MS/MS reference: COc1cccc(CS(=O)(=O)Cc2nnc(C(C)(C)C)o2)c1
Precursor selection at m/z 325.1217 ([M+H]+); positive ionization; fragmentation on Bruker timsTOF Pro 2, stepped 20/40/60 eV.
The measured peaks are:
**high** 121.0654 [C8H9O+]
**mid** 77.0395 [C6H5+], 78.0470 [C6H6+], 91.0550 [C7H7+], 140.0951 [C7H12N2O+], 259.1451, 260.1524, 261.1601, 325.1225 [C15H21N2O4S+]
**low** 106.0420 [C7H6O+], 135.0811, 160.0761, 203.0820
CCS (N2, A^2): 171.3
